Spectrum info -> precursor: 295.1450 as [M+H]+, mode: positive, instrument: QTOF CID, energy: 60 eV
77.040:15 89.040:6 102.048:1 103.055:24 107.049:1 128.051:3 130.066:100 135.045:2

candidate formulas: C11H18N8S (+0.7 ppm), C18H18N2O2 (+3.0 ppm), C8H19FN8OS (-3.2 ppm), C8H16F2N8O2 (+4.4 ppm); 24 CHNOPSFCl formulas within 10 ppm
formula: C18H18N2O2
fragments: 130.066 C9H8N+, 103.055 C8H7+, 89.040 C7H5+, 77.040 C6H5+
diagnostic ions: 77.040 = phenyl
groups: amide; alcohol; benzene ring; indole
smiles: c1ccc2[nH]ccc2c1CN(C)C(=O)c1cccc(CO)c1
name: 3-(hydroxymethyl)-N-[(1H-indol-4-yl)methyl]-N-methylbenzamide
